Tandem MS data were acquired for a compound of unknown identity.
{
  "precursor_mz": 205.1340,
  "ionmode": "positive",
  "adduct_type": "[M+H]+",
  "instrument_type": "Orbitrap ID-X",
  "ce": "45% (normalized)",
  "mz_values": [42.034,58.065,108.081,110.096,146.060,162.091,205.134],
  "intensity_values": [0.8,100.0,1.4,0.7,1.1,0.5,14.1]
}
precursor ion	C12H17N2O+
formula	C12H16N2O
class	Lupin alkaloids / Cytisine and derivatives
groups	tertiary amine, pyridine, piperidine
smiles	CN1CC2CC(C1)c1cccc(=O)n1C2
name	N-Methylcytisine
